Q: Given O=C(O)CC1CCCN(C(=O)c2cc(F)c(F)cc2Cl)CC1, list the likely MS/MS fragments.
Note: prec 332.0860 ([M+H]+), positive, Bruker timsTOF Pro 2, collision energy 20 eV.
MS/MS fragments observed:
# large [>30%]
174.976 314.075 332.086
# medium [5-30%]
270.049
